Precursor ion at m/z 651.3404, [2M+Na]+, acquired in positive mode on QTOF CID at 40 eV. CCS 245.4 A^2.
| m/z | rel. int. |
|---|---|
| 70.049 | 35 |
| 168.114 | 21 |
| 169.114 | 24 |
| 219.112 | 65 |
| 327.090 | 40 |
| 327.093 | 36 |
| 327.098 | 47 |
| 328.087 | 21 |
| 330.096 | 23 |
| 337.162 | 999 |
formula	C17H22N4O2
precursor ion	C34H44N8NaO4+
smiles	CC(=O)N1CCN(CCCc2nc(-c3ccccc3)no2)CC1
